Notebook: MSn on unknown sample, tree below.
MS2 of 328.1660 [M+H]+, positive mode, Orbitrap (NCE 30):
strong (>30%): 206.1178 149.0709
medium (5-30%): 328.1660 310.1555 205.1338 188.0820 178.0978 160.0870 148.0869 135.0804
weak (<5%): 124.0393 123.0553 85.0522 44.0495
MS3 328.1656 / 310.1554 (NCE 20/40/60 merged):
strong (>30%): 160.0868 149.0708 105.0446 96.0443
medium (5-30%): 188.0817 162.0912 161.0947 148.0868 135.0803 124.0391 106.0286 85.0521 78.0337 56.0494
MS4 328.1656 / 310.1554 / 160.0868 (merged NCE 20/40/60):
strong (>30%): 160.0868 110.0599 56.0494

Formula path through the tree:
C18H22N3O3+, minus H2O gives C18H20N3O2+, minus C9H10O2 gives C9H10N3+
{"formula": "C18H21N3O3", "smiles": "Cc1ccc(OCC(=O)NCCNC(=O)c2ccccn2)cc1C"}
